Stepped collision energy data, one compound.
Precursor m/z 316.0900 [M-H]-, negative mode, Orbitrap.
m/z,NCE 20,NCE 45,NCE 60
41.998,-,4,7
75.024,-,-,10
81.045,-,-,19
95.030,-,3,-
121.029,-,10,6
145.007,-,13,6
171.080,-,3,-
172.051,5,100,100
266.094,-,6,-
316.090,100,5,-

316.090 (C16H12F2N3O2-) is most intense at low collision energy but is overtaken by 172.051 (C9H6N3O-) at high collision energy.
FRAGMENTS	172.051 C9H6N3O-, 121.029 C7H5O2-
FORMULA	C16H13F2N3O2
SMILES	Cc1[nH]nc2cc(NC(=O)c3cccc(OC(F)F)c3)ccc12
